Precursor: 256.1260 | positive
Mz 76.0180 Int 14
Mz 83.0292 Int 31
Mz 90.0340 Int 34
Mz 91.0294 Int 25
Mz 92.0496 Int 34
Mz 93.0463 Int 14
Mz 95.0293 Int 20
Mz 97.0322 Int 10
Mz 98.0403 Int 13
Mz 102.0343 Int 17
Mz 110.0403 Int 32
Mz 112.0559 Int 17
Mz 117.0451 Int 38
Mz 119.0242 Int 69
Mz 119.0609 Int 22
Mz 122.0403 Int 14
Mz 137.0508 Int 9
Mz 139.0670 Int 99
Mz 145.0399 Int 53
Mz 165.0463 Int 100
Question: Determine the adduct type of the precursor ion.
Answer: [M+H]+
Question: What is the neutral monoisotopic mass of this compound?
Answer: 255.1183
Question: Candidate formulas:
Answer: C12H15F2N3O (+1.6 ppm), C9H16F3N3O2 (-2.9 ppm), C11H20ClF2NO (-5.6 ppm), C7H18FN5O2S (+8.6 ppm), C6H18ClN7O2 (-9.1 ppm); 12 CHNOPSFCl formulas within 10 ppm
Question: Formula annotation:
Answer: C12H15F2N3O
Question: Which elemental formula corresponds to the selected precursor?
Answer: C12H16F2N3O+
Question: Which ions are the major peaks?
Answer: 165.0463 C8H6FN2O+, 145.0399 C8H5N2O+, 139.0670 C7H8FN2+, 117.0451 C7H5N2+, 92.0496 C6H6N+
Question: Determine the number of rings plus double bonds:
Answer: 6
Question: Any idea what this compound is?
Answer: 1-[6-(difluoromethyl)-5-methylpyridin-3-yl]-3-[(1R,2R)-2-methylcyclopropyl]urea
Question: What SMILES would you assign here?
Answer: Cc1cc(NC(=O)NC2CC2C)cnc1C(F)F
Question: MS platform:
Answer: Bruker timsTOF Pro 2
Question: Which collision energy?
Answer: 60 eV
Question: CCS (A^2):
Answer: 158.5
